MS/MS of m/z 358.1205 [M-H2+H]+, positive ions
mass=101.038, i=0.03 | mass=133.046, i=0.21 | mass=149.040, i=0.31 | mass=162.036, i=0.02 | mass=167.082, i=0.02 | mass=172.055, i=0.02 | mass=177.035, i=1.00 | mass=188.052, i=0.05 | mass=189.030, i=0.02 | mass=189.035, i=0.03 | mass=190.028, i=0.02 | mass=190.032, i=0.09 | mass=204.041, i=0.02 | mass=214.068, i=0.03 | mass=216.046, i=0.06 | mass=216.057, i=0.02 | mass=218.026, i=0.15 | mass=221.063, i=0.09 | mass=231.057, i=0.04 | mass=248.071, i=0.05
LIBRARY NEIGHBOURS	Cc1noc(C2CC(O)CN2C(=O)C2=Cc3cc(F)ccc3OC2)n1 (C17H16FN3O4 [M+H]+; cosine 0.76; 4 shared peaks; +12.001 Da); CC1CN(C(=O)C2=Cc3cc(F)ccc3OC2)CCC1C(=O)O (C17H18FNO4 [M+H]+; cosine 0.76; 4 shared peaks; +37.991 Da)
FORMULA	C18H18FN3O4
SMILES	COC1CC(c2nnc(C)o2)N(C(=O)C2=Cc3cc(F)ccc3OC2)C1
NAME	2-[(2R,4S)-1-(6-fluoro-2H-chromene-3-carbonyl)-4-methoxypyrrolidin-2-yl]-5-methyl-1,3,4-oxadiazole
INSTRUMENT	Bruker timsTOF Pro 2
COLLISION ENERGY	40 eV
CCS	178.4
